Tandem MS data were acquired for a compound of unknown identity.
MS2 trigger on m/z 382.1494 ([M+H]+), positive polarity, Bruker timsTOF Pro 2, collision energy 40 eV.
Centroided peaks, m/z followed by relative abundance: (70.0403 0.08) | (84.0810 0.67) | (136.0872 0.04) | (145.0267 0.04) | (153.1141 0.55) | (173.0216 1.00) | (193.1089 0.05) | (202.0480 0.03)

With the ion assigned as [M+H]+, the free molecule has mass 382.1494 - 1.0073 = 381.1421.
Of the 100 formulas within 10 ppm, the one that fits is C17H18F3N5O2 (+2.3 ppm, RDBE 10).
Fragment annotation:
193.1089 C9H13N4O+, loss of C8H6F3NO
173.0216 C8H4F3O+, loss of C9H15N5O
145.0267 C7H4F3+, loss of C10H15N5O2
136.0872 C7H10N3+, loss of C10H9F3N2O2
84.0810 C5H10N+, loss of C12H9F3N4O2; tetrahydropyridinium (piperidine type)
70.0403 C2H4N3+, loss of C15H15F3N2O2
Assigned: N-{2-oxo-2-[2-(1H-1,2,4-triazol-3-yl)piperidin-1-yl]ethyl}-4-(trifluoromethyl)benzamide / C17H18F3N5O2 / O=C(NCC(=O)N1CCCCC1c1nc[nH]n1)c1ccc(C(F)(F)F)cc1
